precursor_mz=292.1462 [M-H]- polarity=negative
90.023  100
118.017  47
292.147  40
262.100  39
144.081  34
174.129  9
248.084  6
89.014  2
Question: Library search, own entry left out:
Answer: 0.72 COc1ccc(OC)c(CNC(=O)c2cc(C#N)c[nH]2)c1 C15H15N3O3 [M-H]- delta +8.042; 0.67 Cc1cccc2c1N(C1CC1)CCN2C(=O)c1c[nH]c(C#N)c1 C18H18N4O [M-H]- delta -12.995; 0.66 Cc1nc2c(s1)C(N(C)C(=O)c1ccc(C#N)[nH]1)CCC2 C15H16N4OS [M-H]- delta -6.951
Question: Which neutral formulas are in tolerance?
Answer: C18H19N3O (+2.3 ppm), C16H24NO2P (-3.4 ppm), C12H21F2N3O3 (-5.5 ppm); 16 CHNOPSFCl formulas within 10 ppm
Question: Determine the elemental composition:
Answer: C18H19N3O
Question: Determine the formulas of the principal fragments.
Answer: 262.100 C16H12N3O-; 118.017 C6H2N2O-; 90.023 C5H2N2-
Question: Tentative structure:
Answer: CCC1(CC)CN(C(=O)c2cc(C#N)c[nH]2)c2ccccc21
Question: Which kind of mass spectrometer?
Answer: Bruker timsTOF Pro 2
Question: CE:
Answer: 40 eV
